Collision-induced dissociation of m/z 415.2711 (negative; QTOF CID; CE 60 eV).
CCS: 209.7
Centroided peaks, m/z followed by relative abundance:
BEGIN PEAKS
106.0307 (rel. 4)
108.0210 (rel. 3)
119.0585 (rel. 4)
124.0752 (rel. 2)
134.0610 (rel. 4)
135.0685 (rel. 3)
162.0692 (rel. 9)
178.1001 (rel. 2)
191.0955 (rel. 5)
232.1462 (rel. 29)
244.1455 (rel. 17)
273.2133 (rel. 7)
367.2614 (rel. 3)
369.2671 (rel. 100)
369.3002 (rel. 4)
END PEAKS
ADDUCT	[M+HCOO]-
NEUTRAL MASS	370.2733
PRECURSOR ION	C23H35N4O3-
FRAGMENTS	369.2671 C22H33N4O-; 244.1455 C14H18N3O-; 232.1462 C13H18N3O-; 191.0955 C9H11N4O-; 162.0692 C8H8N3O-
NEUTRAL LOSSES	CH2O2 (formic acid from the adduct) to 369.2671
FORMULA	C22H34N4O
RDBE	8
GROUPS	amide; tertiary amine; piperidine; pyrazole
SMILES	O=C(Nc1c[nH]nc1C1CCCN(CC23CCC(CC2)C3)C1)C1CCCC1
NAME	N-{3-[1-({bicyclo[2.2.1]heptan-1-yl}methyl)piperidin-3-yl]-1H-pyrazol-4-yl}cyclopentanecarboxamide
